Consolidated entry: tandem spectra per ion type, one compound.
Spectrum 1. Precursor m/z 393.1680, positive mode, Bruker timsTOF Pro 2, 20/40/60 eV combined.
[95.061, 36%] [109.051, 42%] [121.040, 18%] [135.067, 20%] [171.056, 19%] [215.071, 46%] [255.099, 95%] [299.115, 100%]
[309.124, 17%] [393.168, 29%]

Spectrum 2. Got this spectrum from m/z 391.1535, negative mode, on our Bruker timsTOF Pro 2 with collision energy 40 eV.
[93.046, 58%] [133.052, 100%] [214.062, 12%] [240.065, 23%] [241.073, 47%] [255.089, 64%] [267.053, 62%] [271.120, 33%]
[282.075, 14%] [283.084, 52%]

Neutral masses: 392.1607 from 393.1680 as [M+H]+, 392.1608 from 391.1535 as [M-H]-.
FORMULA: C20H20N6O3
FRAGMENTS: from the [M+H]+ precursor, 299.115 C15H15N4O3+; 255.099 C12H11N6O+; 215.071 C13H11O3+; 135.067 C6H7N4+; 95.061 C5H7N2+
SMILES: c1(OC)cc(C2C(C(=O)Nc3ccccn3)=C(C)Nc3ncnn32)ccc1OC
NAME: 7-(3,4-dimethoxyphenyl)-5-methyl-N-(pyridin-2-yl)-4H,7H-[1,2,4]triazolo[1,5-a]pyrimidine-6-carboxamide
